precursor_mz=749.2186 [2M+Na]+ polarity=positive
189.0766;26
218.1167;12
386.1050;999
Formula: C18H21NO5S
Smiles: O=C(NC1CCC(O)CC1)c1occc1CS(=O)(=O)c1ccccc1
Instrument: Bruker timsTOF Pro 2
Collision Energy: 60 eV
Ccs: 266.6
